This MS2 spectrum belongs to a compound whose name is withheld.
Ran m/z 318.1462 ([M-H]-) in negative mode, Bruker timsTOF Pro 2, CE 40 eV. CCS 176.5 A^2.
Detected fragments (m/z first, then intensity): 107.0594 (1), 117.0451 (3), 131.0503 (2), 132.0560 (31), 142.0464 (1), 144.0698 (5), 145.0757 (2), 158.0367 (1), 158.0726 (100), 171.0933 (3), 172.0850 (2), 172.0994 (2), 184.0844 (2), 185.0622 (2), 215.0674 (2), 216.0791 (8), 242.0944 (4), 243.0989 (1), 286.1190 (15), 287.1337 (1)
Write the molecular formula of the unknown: C16H21N3O4. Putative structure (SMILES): COCCn1c(NC(=O)C2OCCOC2C)nc2ccccc21.
